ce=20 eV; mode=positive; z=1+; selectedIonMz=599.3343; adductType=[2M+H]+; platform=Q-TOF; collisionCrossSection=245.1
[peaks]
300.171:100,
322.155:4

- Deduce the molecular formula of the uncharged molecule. C17H21N3O2
- PRECURSOR_FORMULA: C34H43N6O4+
